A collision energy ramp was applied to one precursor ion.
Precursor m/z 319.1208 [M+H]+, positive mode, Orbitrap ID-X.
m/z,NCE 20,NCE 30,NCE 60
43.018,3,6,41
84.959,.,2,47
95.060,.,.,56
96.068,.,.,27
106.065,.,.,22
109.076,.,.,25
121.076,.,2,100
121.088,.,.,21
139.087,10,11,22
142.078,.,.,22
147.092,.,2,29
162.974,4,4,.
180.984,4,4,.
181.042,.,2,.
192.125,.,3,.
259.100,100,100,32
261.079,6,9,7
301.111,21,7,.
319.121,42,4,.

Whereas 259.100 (C15H16ClN2+) is the most intense fragment under gentle conditions, 121.076 (C7H9N2+) prevails under harsh ones.
Q: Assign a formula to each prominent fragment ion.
301.111 C17H18ClN2O+; 259.100 C15H16ClN2+; 147.092 C9H11N2+; 142.078 C11H10+; 139.087 C7H11N2O+; 121.076 C7H9N2+; 109.076 C6H9N2+; 106.065 C7H8N+
Q: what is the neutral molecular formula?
C17H19ClN2O2
What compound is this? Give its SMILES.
CC(=O)C1C(c2ccc(Cl)cc2)c2c(n[nH]c2C)CC1(C)O
